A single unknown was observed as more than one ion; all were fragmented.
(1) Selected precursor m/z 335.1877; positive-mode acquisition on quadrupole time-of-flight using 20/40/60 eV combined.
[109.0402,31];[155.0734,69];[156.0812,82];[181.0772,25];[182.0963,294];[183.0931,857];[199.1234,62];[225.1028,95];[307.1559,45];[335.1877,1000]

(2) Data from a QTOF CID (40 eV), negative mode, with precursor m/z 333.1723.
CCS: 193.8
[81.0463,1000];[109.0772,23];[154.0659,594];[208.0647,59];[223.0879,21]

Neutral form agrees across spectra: 334.1804 from 335.1877 as [M+H]+; 334.1796 from 333.1723 as [M-H]-.
1. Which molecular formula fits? C20H22N4O
2. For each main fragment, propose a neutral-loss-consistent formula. from the [M+H]+ precursor, 225.1028 C14H13N2O+; 183.0931 C12H11N2+; 182.0963 C13H12N+; 156.0812 C11H10N+; 155.0734 C11H9N+
3. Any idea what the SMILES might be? CCn1nc(C)cc1C(=O)NC(C)c1ccc(-c2ccncc2)cc1
